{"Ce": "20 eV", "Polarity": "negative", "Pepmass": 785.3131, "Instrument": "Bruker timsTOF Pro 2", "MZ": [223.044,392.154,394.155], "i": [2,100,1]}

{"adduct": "[2M-H]-", "formula": "C20H27NO5S", "groups": "carboxylic acid; amide; sulfone; benzene ring; pyrrolidine", "name": "1-[2-(3-phenylpropanesulfonyl)acetyl]-octahydro-1H-indole-2-carboxylic acid", "smiles": "O=C(O)C1CC2CCCCC2N1C(=O)CS(=O)(=O)CCCc1ccccc1"}
